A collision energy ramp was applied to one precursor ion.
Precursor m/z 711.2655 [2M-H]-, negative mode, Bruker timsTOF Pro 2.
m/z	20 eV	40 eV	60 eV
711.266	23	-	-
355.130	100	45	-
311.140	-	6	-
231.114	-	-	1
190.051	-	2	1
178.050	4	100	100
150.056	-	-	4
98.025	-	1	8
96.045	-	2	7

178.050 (C9H8NO3-) becomes the base peak at high energy, while 355.130 (C19H19N2O5-) holds that role at low energy.
Question: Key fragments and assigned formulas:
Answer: 355.130 C19H19N2O5-; 178.050 C9H8NO3-
Question: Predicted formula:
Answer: C19H20N2O5
Question: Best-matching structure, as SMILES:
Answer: Cc1cccc(N2CC(C(=O)NCc3ccc(C(=O)O)o3)CC2=O)c1C
Question: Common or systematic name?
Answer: 5-({[1-(2,3-dimethylphenyl)-5-oxopyrrolidin-3-yl]formamido}methyl)furan-2-carboxylic acid
